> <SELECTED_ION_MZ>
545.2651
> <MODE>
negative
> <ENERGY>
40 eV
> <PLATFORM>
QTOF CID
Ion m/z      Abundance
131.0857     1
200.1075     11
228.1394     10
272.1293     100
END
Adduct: [2M-H]-
Formula: C16H19NO3
Fragments: 272.1293 C16H18NO3-, 228.1394 C15H18NO-, 200.1075 C13H14NO-
Smiles: Cc1ccccc1C1CC1C(=O)NC1(C(=O)O)CCC1
